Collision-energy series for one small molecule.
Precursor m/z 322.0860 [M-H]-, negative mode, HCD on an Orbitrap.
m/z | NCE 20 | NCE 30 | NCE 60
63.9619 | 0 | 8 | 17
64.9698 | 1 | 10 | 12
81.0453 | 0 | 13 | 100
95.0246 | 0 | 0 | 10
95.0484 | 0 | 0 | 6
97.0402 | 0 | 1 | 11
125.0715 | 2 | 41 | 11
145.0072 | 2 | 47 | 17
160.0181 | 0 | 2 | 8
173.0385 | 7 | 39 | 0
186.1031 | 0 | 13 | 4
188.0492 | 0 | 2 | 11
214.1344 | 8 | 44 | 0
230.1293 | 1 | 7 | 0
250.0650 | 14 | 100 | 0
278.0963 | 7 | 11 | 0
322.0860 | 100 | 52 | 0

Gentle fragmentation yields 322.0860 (C14H16N3O4S-) as the main ion, while stronger fragmentation makes 81.0453 (C4H5N2-) the main ion.
fragments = 278.0963 C13H16N3O2S-, 250.0650 C11H12N3O2S-, 188.0492 C6H10N3O2S-, 173.0385 C6H9N2O2S-, 145.0072 C4H5N2O2S-, 81.0453 C4H5N2-, 64.9698 HO2S-, 63.9619 O2S-
formula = C14H17N3O4S
smiles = CCn1cc(S(=O)(=O)NCc2ccc(C(=O)O)cc2)nc1C
name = 4-[(1-ethyl-2-methyl-1H-imidazole-4-sulfonamido)methyl]benzoic acid
